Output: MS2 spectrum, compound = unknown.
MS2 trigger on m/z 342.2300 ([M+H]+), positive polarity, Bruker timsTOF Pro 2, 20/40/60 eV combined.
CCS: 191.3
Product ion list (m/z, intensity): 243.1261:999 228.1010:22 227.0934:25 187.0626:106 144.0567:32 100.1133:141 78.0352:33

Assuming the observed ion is [M+H]+, M is 342.2300 - 1.0073 = 341.2227 Da.
17 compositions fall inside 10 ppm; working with C19H27N5O (+3.4 ppm; RDBE 9).
Peak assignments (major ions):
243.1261 C13H15N4O+, loss of C6H13N
187.0626 C9H7N4O+, loss of C10H21N
144.0567 C8H6N3+, loss of C11H22N2O
100.1133 C6H14N+, loss of C13H14N4O
78.0352 C5H4N+, loss of C14H24N4O
Product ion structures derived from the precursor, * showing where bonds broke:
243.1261 *C(=O)Nc1cc(C(C)(C)C)nn1-c1ccccn1
187.0626 *C(=O)Nc1cc(*)nn1-c1ccccn1
144.0567 *c1cc(*)n(-c2ccccn2)n1
100.1133 *N1CCCCC1C
Record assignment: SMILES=CC1CCCCN1C(=O)Nc1cc(C(C)(C)C)nn1-c1ccccn1; formula=C19H27N5O
Isomers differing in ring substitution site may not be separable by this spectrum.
